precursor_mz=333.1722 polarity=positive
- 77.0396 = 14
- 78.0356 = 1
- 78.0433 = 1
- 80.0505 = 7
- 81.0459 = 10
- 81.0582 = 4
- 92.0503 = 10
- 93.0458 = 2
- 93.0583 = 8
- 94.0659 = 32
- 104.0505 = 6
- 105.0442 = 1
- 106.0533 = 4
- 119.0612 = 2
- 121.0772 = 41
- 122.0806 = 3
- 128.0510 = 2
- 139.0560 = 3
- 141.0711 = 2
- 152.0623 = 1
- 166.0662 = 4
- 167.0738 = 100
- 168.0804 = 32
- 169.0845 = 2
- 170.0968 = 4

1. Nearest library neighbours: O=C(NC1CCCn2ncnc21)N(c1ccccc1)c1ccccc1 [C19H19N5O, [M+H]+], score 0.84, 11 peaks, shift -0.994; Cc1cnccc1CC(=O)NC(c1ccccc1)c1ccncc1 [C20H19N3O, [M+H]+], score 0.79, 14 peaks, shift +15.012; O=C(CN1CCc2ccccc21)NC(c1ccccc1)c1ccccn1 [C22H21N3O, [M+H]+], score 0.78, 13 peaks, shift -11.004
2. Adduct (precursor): [M+H]+
3. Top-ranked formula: C20H20N4O
4. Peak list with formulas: 167.0738 C12H9N+; 121.0772 C7H9N2+; 94.0659 C6H8N+
5. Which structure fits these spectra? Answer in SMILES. O=C(NC1CCc2[nH]ncc2C1)c1cccc(Nc2ccccc2)c1
6. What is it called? 3-(phenylamino)-N-(4,5,6,7-tetrahydro-1H-indazol-5-yl)benzamide
7. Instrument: Bruker timsTOF Pro 2
8. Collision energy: 60 eV
9. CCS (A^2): 182.1
